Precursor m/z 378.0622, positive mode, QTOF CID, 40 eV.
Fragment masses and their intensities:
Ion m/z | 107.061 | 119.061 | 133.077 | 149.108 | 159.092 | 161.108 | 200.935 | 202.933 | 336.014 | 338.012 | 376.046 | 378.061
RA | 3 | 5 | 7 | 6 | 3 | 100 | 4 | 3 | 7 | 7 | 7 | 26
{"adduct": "[M+H]+", "precursor_ion": "C17H18BrFN3O+", "formula": "C17H17BrFN3O", "groups": "amide, aniline nitrogen, benzene ring, pyridine, pyrrolidine, aryl fluoride, aryl bromide", "smiles": "O=C(NCc1ccc(N2CCCC2)nc1)c1ccc(Br)cc1F"}
